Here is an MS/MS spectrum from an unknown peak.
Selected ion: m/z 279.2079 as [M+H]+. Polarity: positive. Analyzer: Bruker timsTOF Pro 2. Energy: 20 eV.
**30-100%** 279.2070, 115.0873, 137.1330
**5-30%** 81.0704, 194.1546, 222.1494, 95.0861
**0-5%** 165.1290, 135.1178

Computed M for [M+H]+: 279.2079 - 1.0073 = 278.2006
9 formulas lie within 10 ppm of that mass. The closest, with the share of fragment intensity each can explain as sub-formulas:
C13H27FN2O3 +0.2 ppm, 46%
C16H26N2O2 +4.3 ppm, 100%
C13H30N2O2S -7.8 ppm, 43%
C11H24F2N6 -8.7 ppm, 42%
C9H23FN8O +9.8 ppm, 71%
m/z 137.1330 fits C10H17+ from C16H26N2O2 but has no sub-formula in C9H23FN8O.
Formula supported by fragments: C16H26N2O2, +4.3 ppm, RDBE 5.
Product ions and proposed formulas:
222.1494 C13H20NO2+, loss of C3H7N
194.1546 C12H20NO+, loss of C4H7NO
137.1330 C10H17+, loss of C6H10N2O2
115.0873 C5H11N2O+, loss of C11H16O
81.0704 C6H9+, loss of C10H18N2O2
Matched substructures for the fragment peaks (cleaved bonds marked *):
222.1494 *C(=O)CN(*)C(=O)C1CCC2CCCCC2C1
137.1330 *C1CCC2CCCCC2C1
115.0873 *N1CC(=O)N(CC)C1
81.0704 *C1CCCCC1*
Output: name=1-(decahydronaphthalene-2-carbonyl)-3-ethylimidazolidin-4-one; formula=C16H26N2O2; smiles=N1(C(=O)C2CCC3CCCCC3C2)CC(=O)N(CC)C1
